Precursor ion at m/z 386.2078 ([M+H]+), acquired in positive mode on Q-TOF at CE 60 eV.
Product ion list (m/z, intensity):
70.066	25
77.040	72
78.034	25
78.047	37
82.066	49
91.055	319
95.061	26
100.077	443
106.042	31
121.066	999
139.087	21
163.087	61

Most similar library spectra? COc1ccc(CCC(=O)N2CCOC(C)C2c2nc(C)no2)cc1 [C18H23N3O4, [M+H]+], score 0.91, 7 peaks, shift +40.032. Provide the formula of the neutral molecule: C21H27N3O4. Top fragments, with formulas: 163.087 C9H11N2O+, 121.066 C8H9O+, 100.077 C5H10NO+, 91.055 C7H7+, 77.040 C6H5+. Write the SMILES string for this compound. n1c(C2CCCC2)noc1C1(NC(=O)Cc2cccc(OC)c2)CCOCC1.
